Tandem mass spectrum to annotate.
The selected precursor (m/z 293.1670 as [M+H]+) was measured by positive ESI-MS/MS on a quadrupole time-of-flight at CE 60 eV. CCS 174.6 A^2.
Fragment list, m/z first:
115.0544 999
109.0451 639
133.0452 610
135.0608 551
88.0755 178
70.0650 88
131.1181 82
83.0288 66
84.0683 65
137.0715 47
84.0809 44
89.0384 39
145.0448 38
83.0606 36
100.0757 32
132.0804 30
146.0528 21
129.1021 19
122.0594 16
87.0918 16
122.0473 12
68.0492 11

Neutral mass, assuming [M+H]+: 293.1670 - 1.0073 = 292.1597 Da.
Formula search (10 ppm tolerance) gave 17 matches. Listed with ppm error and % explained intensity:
C18H25ClO +1.1 ppm, 29%
C16H21FN2O2 +3.5 ppm, 97%
C16H24N2OS -4.1 ppm, 46%
C19H20N2O +7.4 ppm, 46%
C9H18F2N8O +8.8 ppm, 39%
The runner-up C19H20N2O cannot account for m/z 109.0451, which C16H21FN2O2 explains as C7H6F+.
C16H21FN2O2 accounts for the largest share of fragment intensity and is selected (+3.5 ppm, RDBE 7).
Top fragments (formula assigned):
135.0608 C9H8F+, loss of C7H14N2O2
133.0452 C9H6F+, loss of C7H16N2O2
131.1181 C6H15N2O+, loss of C10H7FO
115.0544 C9H7+, loss of C7H15FN2O2
109.0451 C7H6F+, loss of C9H16N2O2; fluorobenzyl
88.0755 C4H10NO+, loss of C12H12FNO
70.0650 C4H8N+, loss of C12H14FNO2
Interpreted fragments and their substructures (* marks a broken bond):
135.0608 *CC=Cc1cccc(F)c1
133.0452 *CC=Cc1cccc(F)c1
131.1181 *N1CCN(CCO)CC1
115.0544 *CC=Cc1cccc(*)c1
Solution: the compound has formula C16H21FN2O2 and SMILES O=C(CC=Cc1cccc(F)c1)N1CCN(CCO)CC1.
